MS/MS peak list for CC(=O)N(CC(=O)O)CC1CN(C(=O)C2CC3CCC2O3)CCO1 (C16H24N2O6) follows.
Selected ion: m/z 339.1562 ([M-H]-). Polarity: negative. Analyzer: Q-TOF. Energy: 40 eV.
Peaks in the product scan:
[(72.0446,22)[C3H6NO-] (74.0238,5)[C2H4NO2-] (97.0652,4)[C6H9O-] (123.0451,3)[C7H7O2-] (141.0554,54)[C7H9O3-] (164.0712,8)[C9H10NO2-] (166.0865,9)[C9H12NO2-] (173.0927,37)[C7H13N2O3-] (184.0980,16)[C9H14NO3-] (198.0769,3)[C9H12NO4-] (297.1453,100)[C14H21N2O5-]]
Ion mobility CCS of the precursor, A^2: 190.1
